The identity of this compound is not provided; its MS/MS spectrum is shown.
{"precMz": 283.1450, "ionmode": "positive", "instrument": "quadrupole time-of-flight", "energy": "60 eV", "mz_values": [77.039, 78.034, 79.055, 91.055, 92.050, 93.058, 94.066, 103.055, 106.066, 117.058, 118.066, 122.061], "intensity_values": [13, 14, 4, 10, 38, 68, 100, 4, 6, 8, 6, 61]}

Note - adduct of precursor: [M+H]+. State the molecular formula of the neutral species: C17H18N2O2. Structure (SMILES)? Cc1ccc(C(=O)N2CCOC(c3ccccc3)C2)cn1. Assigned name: 4-(6-methylpyridine-3-carbonyl)-2-phenylmorpholine.
